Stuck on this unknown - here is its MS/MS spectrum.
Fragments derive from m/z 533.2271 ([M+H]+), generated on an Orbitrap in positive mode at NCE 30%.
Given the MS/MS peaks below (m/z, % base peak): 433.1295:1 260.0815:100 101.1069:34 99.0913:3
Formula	C29H27F3N6O
Smiles	Cc1ccc(C(=O)Nc2ccc(CN3CCN(C)CC3)c(C(F)(F)F)c2)cc1C#Cc1cnc2[nH]ncc2c1
